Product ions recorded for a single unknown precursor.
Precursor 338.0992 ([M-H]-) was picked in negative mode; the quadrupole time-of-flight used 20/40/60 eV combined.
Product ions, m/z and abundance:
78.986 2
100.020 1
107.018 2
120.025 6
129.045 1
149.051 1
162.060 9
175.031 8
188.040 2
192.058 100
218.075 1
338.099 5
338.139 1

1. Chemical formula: C15H18FN3O3S
2. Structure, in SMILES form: CC1CCC(NC(=O)NCc2ccc(C#N)c(F)c2)CS1(=O)=O
3. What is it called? 1-[(4-cyano-3-fluorophenyl)methyl]-3-(6-methyl-1,1-dioxo-1lambda6-thian-3-yl)urea
